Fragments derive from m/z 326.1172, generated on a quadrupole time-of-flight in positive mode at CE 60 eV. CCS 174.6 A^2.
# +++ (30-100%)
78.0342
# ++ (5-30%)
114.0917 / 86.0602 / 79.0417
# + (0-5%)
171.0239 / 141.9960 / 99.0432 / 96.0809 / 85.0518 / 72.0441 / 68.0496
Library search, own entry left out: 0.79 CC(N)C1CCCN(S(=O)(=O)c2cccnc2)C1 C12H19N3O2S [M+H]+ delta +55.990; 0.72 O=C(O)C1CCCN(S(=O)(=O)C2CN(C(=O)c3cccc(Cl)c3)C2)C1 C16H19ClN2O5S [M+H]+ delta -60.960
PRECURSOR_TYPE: [M+H]+
Molecular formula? C14H19N3O4S
Which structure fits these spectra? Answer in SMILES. O=C(CCNS(=O)(=O)c1cccnc1)N1CCOCC12CC2
What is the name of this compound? N-(3-{7-oxa-4-azaspiro[2.5]octan-4-yl}-3-oxopropyl)pyridine-3-sulfonamide
